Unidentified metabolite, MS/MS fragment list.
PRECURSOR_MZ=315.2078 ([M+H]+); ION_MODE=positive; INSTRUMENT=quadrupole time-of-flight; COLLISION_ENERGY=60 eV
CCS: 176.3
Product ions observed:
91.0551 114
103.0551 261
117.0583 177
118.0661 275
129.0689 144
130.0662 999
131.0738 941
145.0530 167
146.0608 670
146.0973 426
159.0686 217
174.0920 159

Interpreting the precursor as [M+H]+ gives M = 315.2078 - 1.0073, i.e. 314.2005 Da.
My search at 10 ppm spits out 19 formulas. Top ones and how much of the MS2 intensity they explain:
C12H26N8S +1.3 ppm, 48%
C19H26N2O2 +3.5 ppm, 97%
C12H23FN8O +8.4 ppm, 57%
C19H26N2O2 is favoured by the fragmentation data (+3.5 ppm; RDBE 8).
Major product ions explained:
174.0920 C11H12NO+, loss of C8H15NO
159.0686 C10H9NO+, loss of C9H18NO
146.0973 C10H12N+, loss of C9H15NO2
146.0608 C9H8NO+, loss of C10H19NO
145.0530 C9H7NO+, loss of C10H20NO
131.0738 C9H9N+, loss of C10H18NO2
130.0662 C9H8N+, loss of C10H19NO2; indolylmethyl (quinolinium)
118.0661 C8H8N+, loss of C11H19NO2
117.0583 C8H7N+, loss of C11H20NO2
So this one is N-cyclopentyl-2-(4-ethoxy-1H-indol-3-yl)-N-ethylacetamide, C19H26N2O2, with SMILES CCOc1cccc2[nH]cc(CC(=O)N(CC)C3CCCC3)c12.
